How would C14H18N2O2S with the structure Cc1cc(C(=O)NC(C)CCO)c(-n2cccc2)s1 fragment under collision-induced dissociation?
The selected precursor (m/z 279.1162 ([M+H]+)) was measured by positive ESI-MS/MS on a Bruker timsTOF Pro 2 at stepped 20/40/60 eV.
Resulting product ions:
(91.0550, 14.5%)
(117.0583, 10.8%)
(118.0659, 17.0%)
(129.0578, 7.2%)
(135.0270, 6.9%)
(162.0380, 48.3%) (C9H8NS+)
(190.0329, 100.0%) (C10H8NOS+)
(192.0295, 6.4%)
